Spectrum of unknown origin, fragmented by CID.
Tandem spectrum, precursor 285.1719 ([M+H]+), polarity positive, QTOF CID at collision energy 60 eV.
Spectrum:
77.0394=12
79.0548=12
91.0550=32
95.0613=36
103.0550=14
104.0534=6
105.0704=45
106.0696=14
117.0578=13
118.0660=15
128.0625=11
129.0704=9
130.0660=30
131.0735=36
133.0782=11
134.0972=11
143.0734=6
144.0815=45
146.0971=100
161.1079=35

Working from [M+H]+: M = 285.1719 - 1.0073 = 284.1646 Da.
Accurate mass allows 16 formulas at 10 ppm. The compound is C16H20N4O (+3.2 ppm, 9 rings plus double bonds).
Key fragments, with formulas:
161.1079 C10H13N2+, loss of C6H8N2O
146.0971 C10H12N+, loss of C6H9N3O
144.0815 C10H10N+, loss of C6H11N3O
131.0735 C9H9N+, loss of C7H12N3O
130.0660 C9H8N+, loss of C7H13N3O
118.0660 C8H8N+, loss of C8H13N3O
95.0613 C5H7N2+, loss of C11H14N2O
Identification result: 2-(4-methyl-1H-pyrazol-1-yl)-N-[(5,6,7,8-tetrahydroquinolin-2-yl)methyl]acetamide (C16H20N4O) with SMILES Cc1cnn(CC(=O)NCc2ccc3c(n2)CCCC3)c1.
